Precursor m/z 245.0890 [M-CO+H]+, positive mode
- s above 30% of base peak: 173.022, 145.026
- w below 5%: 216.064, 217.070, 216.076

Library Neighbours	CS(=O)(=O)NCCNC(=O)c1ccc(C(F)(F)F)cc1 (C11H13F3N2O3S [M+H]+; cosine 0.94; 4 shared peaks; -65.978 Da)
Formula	C12H11F3N2O2
Fragments	216.064 C10H9F3NO+, 173.022 C8H4F3O+, 145.026 C7H4F3+
Smiles	O=C1CN(C(=O)c2cccc(C(F)(F)F)c2)CCN1
Instrument	Bruker timsTOF Pro 2
Collision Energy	40 eV
Ccs	154.3
